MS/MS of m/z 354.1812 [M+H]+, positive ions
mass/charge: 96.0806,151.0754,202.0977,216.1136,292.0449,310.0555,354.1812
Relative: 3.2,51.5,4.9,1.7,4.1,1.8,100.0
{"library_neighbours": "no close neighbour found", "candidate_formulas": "C20H23N3O3 (-0.1 ppm), C12H24F5N3O3 (+0.4 ppm), C8H23F4N9S (+1.7 ppm), C12H27N5O5S (+1.8 ppm), C16H27F3NO2P (+2.2 ppm); 23 CHNOPSFCl formulas within 5 ppm", "formula": "C20H23N3O3", "fragments": "202.0977 C11H12N3O+; 151.0754 C9H11O2+", "smiles": "COc1cc(CN2CCN(c3nc4ccccc4o3)CC2)cc(OC)c1", "instrument": "Orbitrap ID-X", "collision_energy": "20% (normalized)"}
